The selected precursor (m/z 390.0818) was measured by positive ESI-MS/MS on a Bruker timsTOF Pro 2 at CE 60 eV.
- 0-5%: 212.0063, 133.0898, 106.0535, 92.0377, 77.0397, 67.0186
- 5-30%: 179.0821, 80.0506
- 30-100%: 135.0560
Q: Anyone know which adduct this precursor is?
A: [M+H]+
Q: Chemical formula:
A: C18H20BrN3O2
Q: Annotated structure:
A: CC1Cc2c(C(=O)N3CCc4cc(Br)ccc4C3)n[nH]c2C(C)O1
